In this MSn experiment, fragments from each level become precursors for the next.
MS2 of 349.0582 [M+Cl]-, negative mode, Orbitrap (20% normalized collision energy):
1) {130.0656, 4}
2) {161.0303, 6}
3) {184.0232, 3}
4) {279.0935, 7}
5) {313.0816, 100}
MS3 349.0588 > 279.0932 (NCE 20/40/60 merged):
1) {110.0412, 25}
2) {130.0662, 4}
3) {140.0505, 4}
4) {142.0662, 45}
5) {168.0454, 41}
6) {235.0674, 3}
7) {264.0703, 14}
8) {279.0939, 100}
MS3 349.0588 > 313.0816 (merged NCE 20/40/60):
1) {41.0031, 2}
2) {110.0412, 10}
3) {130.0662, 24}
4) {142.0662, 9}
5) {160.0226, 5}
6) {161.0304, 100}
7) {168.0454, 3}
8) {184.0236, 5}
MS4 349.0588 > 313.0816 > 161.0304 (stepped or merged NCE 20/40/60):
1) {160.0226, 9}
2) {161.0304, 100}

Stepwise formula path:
C17H15ClFN2OS- -(ClH)-> C17H14FN2OS- -(C8H7FNO)-> C9H7NS-
FORMULA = C17H15FN2OS
SMILES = Cc1[nH]c2ccccc2c1SCC(=O)Nc1ccc(F)cc1
